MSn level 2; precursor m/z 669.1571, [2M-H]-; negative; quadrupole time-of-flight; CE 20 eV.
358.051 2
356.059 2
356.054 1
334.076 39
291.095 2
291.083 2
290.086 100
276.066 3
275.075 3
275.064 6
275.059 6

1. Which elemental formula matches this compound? C16H17NO5S
2. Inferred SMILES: COc1ccc(CC(=O)O)cc1S(=O)(=O)Nc1ccc(C)cc1
3. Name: 2-{4-methoxy-3-[(4-methylphenyl)sulfamoyl]phenyl}acetic acid
